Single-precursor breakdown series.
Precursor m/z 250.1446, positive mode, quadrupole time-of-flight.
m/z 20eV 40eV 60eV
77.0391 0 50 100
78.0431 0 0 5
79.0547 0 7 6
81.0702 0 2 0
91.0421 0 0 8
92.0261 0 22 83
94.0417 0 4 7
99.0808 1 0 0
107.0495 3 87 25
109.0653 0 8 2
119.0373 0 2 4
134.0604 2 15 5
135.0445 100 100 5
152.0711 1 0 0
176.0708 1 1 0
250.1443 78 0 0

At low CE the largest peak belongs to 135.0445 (C8H7O2+); by high CE, 77.0391 (C6H5+) is largest.
Q: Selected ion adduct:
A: [M+H]+
Q: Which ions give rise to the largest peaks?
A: 135.0445 C8H7O2+, 134.0604 C8H8NO+, 107.0495 C7H7O+, 92.0261 C6H4O+, 77.0391 C6H5+
Q: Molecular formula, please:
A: C14H19NO3
Q: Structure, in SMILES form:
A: COc1cccc(C(=O)NC2COCC2(C)C)c1
Q: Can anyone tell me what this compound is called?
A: N-(4,4-dimethyloxolan-3-yl)-3-methoxybenzamide
